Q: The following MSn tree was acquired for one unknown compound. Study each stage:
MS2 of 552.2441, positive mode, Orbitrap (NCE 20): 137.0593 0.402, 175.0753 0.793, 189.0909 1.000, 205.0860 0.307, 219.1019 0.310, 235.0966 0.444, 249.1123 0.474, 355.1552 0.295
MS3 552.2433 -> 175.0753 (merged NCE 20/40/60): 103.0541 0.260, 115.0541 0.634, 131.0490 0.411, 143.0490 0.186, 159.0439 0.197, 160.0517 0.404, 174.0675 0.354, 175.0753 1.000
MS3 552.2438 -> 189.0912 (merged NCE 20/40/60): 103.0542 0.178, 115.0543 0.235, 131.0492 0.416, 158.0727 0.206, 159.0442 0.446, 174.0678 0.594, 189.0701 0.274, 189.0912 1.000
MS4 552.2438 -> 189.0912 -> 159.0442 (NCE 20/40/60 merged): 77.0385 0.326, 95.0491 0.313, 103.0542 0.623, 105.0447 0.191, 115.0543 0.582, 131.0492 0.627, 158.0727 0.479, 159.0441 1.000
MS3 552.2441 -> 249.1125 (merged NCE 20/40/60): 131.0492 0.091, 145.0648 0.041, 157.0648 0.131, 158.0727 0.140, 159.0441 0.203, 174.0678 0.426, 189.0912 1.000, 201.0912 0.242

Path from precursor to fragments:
C27H38NO11+ -(C16H27NO9)-> C11H11O2+
C27H38NO11+ -(C15H25NO9)-> C12H13O2+ -(C2H6)-> C10H7O2+
C27H38NO11+ -(C13H21NO7)-> C14H17O4+
Question: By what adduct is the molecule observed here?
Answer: [M+NH4]+
Question: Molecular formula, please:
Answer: C27H34O11
Question: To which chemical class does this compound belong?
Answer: Lignans, neolignans and related compounds > Lignan glycosides
Question: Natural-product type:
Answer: Shikimates and Phenylpropanoids / Lignans
Question: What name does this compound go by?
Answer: Phillyrin
Question: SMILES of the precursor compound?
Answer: c1(OC)cc(C2OCC3C(c4ccc(OC)c(OC)c4)OCC23)ccc1OC1OC(CO)C(O)C(O)C1O
Question: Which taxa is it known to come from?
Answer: Forsythia suspensa, Phillyrea latifolia, Forsythia koreana and others
